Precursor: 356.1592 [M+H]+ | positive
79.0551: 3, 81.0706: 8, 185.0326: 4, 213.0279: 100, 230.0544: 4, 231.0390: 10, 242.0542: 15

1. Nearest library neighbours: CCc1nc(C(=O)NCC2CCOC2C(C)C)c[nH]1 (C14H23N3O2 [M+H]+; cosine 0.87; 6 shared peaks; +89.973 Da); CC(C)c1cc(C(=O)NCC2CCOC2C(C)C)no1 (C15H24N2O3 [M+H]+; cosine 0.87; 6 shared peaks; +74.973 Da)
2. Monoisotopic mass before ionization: 355.1508
3. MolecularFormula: C17H20F3N3O2
4. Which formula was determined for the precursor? C17H21F3N3O2+
5. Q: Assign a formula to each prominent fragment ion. 242.0542 C10H7F3N3O+; 230.0544 C9H7F3N3O+; 213.0279 C9H4F3N2O+; 185.0326 C8H4F3N2+; 81.0706 C6H9+
6. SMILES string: CCOC1(C)CCN(C(=O)c2cccn3cc(C(F)(F)F)nc23)CC1
7. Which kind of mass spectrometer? Bruker timsTOF Pro 2
8. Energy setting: 40 eV
9. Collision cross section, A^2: 176.0
